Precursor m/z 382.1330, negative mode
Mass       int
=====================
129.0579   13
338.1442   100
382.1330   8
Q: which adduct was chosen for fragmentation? [M-H]-. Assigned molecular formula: C21H22ClN3O2. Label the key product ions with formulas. 338.1442 C20H21ClN3-, 129.0579 C9H7N-. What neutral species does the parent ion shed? CO2 (carbon dioxide) to 338.1442. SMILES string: C1CN(Cc2cc3ccccc3[nH]2)CCN1Cc1ccc(C(=O)O)c(Cl)c1. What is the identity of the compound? 2-chloro-4-({4-[(1H-indol-2-yl)methyl]piperazin-1-yl}methyl)benzoic acid. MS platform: Bruker timsTOF Pro 2. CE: 20/40/60 eV combined. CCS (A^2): 190.3.
